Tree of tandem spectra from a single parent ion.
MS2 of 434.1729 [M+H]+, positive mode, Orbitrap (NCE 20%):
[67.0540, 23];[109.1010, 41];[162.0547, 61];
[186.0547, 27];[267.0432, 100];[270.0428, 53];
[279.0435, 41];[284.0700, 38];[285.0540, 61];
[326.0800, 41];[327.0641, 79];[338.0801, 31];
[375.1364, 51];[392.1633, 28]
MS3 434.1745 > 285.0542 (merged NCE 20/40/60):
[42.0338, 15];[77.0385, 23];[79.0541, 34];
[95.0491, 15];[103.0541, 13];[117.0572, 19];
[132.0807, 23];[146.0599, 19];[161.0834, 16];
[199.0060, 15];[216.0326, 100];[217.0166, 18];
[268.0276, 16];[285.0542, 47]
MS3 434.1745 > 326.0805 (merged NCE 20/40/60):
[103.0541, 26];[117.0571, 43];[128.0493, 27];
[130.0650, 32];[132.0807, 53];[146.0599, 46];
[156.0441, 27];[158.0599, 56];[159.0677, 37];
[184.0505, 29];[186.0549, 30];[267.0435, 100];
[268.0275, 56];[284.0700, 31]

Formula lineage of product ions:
C21H28N3O5S+ -(C8H12)-> C13H16N3O5S+
- Which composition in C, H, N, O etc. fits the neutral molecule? C21H27N3O5S
- In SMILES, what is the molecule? COc1ccc(-c2c(C)noc2NC(C)=O)cc1S(=O)(=O)NCCC1=CCCCC1
- Name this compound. N-[4-(3-{[2-(CYCLOHEX-1-EN-1-YL)ETHYL]SULFAMOYL}-4-METHOXYPHENYL)-3-METHYL-1,2-OXAZOL-5-YL]ACETAMIDE
